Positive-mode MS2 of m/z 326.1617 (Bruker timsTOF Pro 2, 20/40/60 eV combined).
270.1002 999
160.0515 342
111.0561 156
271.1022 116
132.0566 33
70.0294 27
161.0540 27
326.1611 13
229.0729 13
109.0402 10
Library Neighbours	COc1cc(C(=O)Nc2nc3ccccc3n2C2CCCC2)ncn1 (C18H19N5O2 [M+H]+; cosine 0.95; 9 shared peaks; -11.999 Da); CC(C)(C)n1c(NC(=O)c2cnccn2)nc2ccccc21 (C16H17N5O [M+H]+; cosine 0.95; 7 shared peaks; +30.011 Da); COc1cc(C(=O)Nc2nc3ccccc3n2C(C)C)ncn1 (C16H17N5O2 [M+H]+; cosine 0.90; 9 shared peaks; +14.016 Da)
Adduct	[M+H]+
Candidate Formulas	C9H21ClFN9O (+0.8 ppm), C17H19N5O2 (+1.7 ppm), C9H20F5N5O2 (+2.2 ppm), C14H23N5O2S (-8.7 ppm); 31 CHNOPSFCl formulas within 10 ppm
Formula	C17H19N5O2
Fragments	270.1002 C13H12N5O2+; 160.0515 C8H6N3O+; 111.0561 C5H7N2O+
Smiles	COc1cc(C(=O)Nc2nc3ccccc3n2C(C)(C)C)ncn1
